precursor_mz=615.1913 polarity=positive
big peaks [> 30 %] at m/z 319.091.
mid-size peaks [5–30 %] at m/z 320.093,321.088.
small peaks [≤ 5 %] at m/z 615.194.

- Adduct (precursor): [2M+Na]+
- Formula: C11H18F2N2O3S
- Which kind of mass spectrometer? Bruker timsTOF Pro 2
- CE: 20 eV
- CCS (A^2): 233.7
